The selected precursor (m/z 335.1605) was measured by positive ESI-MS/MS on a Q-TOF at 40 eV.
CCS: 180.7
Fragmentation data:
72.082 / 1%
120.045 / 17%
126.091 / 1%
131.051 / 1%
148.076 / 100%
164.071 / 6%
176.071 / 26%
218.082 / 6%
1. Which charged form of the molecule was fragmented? [M+H]+
2. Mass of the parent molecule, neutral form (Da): 334.1529
3. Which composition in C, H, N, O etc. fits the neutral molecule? C17H22N2O5
4. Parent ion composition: C17H23N2O5+
5. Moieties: carboxylic acid; amide; lactam; benzene ring
6. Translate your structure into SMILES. CC1Oc2ccccc2N(CCC(=O)NC(C(=O)O)C(C)C)C1=O
